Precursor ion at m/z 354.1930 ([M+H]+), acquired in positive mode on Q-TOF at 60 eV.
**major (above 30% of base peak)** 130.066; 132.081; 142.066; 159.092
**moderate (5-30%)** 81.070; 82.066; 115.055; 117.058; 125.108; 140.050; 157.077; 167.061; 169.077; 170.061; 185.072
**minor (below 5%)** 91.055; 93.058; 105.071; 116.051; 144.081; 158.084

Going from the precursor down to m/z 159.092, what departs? C9H13N3O2
Diagnostic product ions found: 159.092 = tryptophan immonium, 130.066 = indolylmethyl (quinolinium)
What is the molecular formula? C19H23N5O2
Structure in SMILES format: C1CC(CC#N)CCN1C(=O)C(Cc1c[nH]c2ccccc12)NC(N)=O
Library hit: {1-[4-(cyanomethyl)piperidin-1-yl]-3-(1H-indol-3-yl)-1-oxopropan-2-yl}urea
